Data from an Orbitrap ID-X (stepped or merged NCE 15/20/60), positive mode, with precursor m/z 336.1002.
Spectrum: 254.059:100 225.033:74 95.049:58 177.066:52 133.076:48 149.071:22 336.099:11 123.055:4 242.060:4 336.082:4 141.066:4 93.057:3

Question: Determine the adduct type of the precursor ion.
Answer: [M+H]+
Question: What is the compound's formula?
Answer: C15H17N3O4S
Question: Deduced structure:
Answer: Cc1ccc(CNS(=O)(=O)c2ccc(-c3n[nH]c(C)c3C)o2)o1
Question: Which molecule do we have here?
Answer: 5-(3,4-DIMETHYL-1H-PYRAZOL-5-YL)-N-[(5-METHYLFURAN-2-YL)METHYL]FURAN-2-SULFONAMIDE
